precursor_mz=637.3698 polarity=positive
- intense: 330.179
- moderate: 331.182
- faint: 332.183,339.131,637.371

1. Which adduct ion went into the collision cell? [2M+Na]+
2. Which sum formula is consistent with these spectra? C16H25N3O3
3. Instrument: Bruker timsTOF Pro 2
4. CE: 20/40/60 eV combined
5. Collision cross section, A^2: 244.9
